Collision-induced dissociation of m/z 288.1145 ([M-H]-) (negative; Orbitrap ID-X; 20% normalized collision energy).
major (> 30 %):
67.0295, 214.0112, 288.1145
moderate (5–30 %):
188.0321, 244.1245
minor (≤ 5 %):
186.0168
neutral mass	289.1227
precursor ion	C15H15FN3O2-
neutral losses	CO2 (carbon dioxide) to 244.1245
formula	C15H16FN3O2
rdbe	9
groups	carboxylic acid; aniline nitrogen; benzene ring; piperidine; pyrazole; aryl fluoride
smiles	c1c(F)cc(N2CCC(n3cccn3)CC2)cc1C(=O)O
name	3-(4-(1H-PYRAZOL-1-YL)PIPERIDIN-1-YL)-5-FLUOROBENZOIC ACID
